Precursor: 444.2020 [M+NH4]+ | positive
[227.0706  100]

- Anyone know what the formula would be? C24H26O7
- Peak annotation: 227.0706 C14H11O3+
- Precursor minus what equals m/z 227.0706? C10H19NO4
- Total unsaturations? 12
- Class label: Phenylpropanoids and polyketides > Coumarins and derivatives > Furanocoumarins
- Structural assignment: CC=C(C)C(=O)OC1c2c(ccc3ccc(=O)oc23)OC1C(C)(C)OC(=O)C=C(C)C
- Title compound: 3'-Angeloyloxy-4'-senecioyloxy-2',3'-dihydrooroselol
- Instrument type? Orbitrap ID-X
- Which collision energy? NCE 20
